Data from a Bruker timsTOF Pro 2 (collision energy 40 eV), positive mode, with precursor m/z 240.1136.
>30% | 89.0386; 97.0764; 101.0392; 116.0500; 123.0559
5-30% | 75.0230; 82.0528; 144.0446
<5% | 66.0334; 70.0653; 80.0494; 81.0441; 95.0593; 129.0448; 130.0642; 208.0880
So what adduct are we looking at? [M+H]+. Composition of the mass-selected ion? C14H14N3O+. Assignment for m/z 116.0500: C8H6N+. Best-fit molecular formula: C14H13N3O. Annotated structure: C#Cc1cccc(NC(=O)c2cc(C)nn2C)c1. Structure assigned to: N-(3-ethynylphenyl)-1,3-dimethyl-1H-pyrazole-5-carboxamide.
